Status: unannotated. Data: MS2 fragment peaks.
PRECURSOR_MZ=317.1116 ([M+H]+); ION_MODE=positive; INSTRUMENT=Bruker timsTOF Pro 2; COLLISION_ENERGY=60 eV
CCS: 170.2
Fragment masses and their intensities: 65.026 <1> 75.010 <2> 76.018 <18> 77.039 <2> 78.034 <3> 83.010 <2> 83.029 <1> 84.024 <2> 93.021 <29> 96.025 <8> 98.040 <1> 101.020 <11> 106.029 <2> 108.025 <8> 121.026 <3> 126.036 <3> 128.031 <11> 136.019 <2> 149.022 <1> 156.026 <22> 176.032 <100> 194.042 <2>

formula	C14H15F3N2O3
name	5-[5-(2,2,2-trifluoroethoxy)pyridine-2-carbonyl]-5-azaspiro[2.4]heptan-7-ol
smiles	O=C(c1ccc(OCC(F)(F)F)cn1)N1CC(O)C2(CC2)C1
